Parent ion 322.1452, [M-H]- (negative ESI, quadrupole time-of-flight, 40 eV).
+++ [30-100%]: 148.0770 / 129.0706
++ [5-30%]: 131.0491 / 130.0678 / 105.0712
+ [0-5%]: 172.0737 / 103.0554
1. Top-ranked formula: C20H21NO3
2. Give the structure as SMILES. CC1(NC(=O)CCc2ccc(C(=O)O)cc2)Cc2ccccc2C1
